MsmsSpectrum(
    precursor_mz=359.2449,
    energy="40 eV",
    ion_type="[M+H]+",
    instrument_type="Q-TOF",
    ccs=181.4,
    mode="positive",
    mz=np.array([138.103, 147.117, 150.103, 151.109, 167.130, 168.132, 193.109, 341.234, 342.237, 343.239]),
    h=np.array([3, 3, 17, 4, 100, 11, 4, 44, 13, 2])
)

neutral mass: 358.2369
precursor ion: C20H31N4O2+
fragments: 341.234 C20H29N4O+, 193.109 C9H13N4O+, 167.130 C8H15N4+, 150.103 C8H12N3+, 138.103 C7H12N3+
neutral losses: H2O (water) to 341.234
formula: C20H30N4O2
rdbe: 8
groups: amide; alcohol
smiles: O=C(CC12CC3CC(CC(O)(C3)C1)C2)NCc1nnc2n1CCCCC2
name: 2-(3-hydroxyadamantan-1-yl)-N-({5H,6H,7H,8H,9H-[1,2,4]triazolo[4,3-a]azepin-3-yl}methyl)acetamide
